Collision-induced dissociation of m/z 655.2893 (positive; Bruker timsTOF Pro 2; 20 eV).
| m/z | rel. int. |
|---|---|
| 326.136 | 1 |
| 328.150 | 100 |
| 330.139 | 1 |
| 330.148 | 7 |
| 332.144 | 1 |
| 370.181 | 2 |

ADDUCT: [2M+H]+
NEUTRAL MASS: 327.1405
FORMULA: C18H21N3OS
